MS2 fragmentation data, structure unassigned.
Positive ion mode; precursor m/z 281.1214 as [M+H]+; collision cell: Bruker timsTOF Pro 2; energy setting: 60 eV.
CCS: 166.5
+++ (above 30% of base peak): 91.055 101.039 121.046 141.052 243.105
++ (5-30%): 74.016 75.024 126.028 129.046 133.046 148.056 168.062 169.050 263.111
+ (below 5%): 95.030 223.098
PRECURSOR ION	C13H15F2N4O+
FRAGMENTS	263.111 C13H13F2N4+, 223.098 C13H11N4+, 169.050 C9H5N4+, 168.062 C9H8F2N+, 141.052 C8H7F2+, 126.028 C7H4F2+, 101.039 C8H5+
FORMULA	C13H14F2N4O
RDBE	8
GROUPS	amide, benzene ring
SMILES	CC(F)(F)c1ccc(C(=O)Nc2nc(C)n(C)n2)cc1
